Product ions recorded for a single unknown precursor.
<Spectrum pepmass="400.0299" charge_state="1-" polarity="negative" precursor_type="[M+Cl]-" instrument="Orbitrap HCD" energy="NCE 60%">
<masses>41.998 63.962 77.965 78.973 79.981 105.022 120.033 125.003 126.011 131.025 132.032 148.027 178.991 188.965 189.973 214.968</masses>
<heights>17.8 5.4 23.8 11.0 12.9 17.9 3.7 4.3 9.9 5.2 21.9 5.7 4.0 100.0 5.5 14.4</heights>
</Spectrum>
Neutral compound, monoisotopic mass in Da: 365.0601
PRECURSOR_FORMULA: C16H16Cl2N3O3S-
Major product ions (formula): 214.968 C7H4ClN2O2S-; 189.973 C6H5ClNO2S-; 126.011 C6H5ClN-; 79.981 H2NO2S-; 78.973 HNO2S-; 77.965 NO2S-; 63.962 O2S-; 41.998 CNO-
Determine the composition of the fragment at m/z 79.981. H2NO2S-
Interpret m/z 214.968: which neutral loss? C9H12ClNO
Motif-indicating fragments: 41.998 = cyanate
State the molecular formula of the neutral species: C16H16ClN3O3S
What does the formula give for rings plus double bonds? 10
Chemical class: Benzenesulfonamides
Detected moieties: amide, aniline nitrogen, sulfonamide, benzene ring, aryl chloride
Q: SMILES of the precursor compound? CC1Cc2ccccc2N1NC(=O)c1ccc(Cl)c(S(N)(=O)=O)c1
Proper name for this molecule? Indapamide
